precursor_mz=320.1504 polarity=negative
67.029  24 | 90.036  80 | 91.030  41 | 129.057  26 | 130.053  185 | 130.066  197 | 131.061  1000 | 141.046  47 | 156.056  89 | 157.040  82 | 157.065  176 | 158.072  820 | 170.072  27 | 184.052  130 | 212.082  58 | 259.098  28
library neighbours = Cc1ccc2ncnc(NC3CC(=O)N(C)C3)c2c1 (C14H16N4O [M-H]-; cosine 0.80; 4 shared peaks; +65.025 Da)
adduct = [M-H]-
neutral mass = 321.1590
formula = C18H19N5O
precursor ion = C18H18N5O-
fragments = 158.072 C9H8N3-; 157.065 C11H9O-; 131.061 C8H7N2-; 130.066 C9H8N-; 130.053 C8H6N2-
smiles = Cn1ncc2c1CC(C(=O)Nc1cccc(-c3cn[nH]c3)c1)CC2
name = 1-methyl-N-[3-(1H-pyrazol-4-yl)phenyl]-4,5,6,7-tetrahydro-1H-indazole-6-carboxamide
instrument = Bruker timsTOF Pro 2
collision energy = 60 eV
ccs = 187.7
